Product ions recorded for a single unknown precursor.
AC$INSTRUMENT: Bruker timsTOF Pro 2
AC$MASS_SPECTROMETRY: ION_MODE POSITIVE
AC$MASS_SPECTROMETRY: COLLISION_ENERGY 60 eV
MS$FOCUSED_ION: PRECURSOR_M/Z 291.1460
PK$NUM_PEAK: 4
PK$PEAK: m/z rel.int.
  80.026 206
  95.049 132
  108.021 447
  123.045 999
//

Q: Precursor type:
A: [M+H]+
Q: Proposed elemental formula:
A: C14H18N4O3
Q: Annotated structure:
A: CCc1occc1C(=O)N1CCCC(c2nnc(N)o2)C1
